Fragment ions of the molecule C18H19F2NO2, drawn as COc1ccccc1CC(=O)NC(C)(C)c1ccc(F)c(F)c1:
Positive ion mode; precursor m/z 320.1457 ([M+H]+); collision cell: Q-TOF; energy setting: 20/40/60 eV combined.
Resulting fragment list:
- strong (>30%): 121.0651 [C8H9O+]	91.0545 [C7H7+]
- medium (5-30%): 127.0357	166.0867 [C9H12NO2+]	155.0670 [C9H9F2+]	149.0601 [C9H9O2+]	93.0702 [C7H9+]
